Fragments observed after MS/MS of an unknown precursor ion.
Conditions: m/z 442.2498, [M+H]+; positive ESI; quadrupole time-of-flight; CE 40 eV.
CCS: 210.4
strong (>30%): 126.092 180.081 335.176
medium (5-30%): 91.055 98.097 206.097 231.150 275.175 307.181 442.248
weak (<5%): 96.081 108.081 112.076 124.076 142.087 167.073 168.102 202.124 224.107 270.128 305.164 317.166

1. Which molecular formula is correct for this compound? C28H31N3O2
2. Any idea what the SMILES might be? O=C(NCc1ccccc1)C1CCN(CC(O)Cn2c3ccccc3c3ccccc32)CC1
